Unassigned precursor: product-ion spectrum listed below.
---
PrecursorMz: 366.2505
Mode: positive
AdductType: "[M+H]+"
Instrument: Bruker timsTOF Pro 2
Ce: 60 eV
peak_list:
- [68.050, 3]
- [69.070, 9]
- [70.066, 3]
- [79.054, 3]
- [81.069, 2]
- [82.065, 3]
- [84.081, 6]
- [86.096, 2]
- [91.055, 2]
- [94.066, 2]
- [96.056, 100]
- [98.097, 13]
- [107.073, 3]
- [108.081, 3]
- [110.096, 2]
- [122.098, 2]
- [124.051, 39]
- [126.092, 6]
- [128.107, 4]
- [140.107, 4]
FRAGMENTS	124.051 C5H6N3O+, 98.097 C6H12N+, 96.056 C4H6N3+
FORMULA	C18H31N5O3
GROUPS	amide, alcohol, tertiary amine, morpholine
SMILES	CCC(C)(O)CN1CC2(C1)CN(C(=O)CCc1nnc[nH]1)CC(C)(C)O2
